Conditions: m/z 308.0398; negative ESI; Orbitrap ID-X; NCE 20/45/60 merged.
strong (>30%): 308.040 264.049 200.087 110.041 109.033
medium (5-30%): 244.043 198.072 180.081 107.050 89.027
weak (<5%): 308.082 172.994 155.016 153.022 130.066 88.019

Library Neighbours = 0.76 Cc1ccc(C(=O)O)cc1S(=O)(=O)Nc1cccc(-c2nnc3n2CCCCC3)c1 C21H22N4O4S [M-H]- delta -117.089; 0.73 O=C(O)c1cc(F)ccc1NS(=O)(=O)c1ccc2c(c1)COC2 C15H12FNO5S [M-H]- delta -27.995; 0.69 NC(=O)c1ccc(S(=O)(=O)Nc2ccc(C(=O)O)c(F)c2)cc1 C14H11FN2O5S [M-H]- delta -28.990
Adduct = [M-H]-
Formula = C14H12FNO4S
Fragments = 264.049 C13H11FNO2S-, 155.016 C7H7O2S-, 110.041 C6H5FN-, 89.027 C6H3N-, 88.019 C6H2N-
Rdbe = 9
Smiles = Cc1cccc(S(=O)(=O)Nc2ccc(C(=O)O)c(F)c2)c1
